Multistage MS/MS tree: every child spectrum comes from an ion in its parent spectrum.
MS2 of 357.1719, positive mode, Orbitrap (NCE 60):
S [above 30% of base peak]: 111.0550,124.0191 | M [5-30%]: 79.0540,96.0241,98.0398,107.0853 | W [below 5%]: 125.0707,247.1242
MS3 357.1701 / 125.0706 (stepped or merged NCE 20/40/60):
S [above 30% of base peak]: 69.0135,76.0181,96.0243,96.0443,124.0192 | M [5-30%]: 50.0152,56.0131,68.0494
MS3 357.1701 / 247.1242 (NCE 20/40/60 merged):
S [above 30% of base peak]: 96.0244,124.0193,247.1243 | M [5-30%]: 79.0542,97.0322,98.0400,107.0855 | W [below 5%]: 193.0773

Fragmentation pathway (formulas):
C19H22FN4O2+, minus C13H13FN2O gives C6H9N2O+
C19H22FN4O2+, minus C5H6N2O gives C14H16FN2O+
Question: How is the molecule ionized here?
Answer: [M+H]+
Question: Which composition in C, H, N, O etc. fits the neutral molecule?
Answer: C19H21FN4O2
Question: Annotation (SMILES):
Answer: Cc1cnc(OCC23CCCC2CN(C(=O)c2ccncc2F)C3)nc1
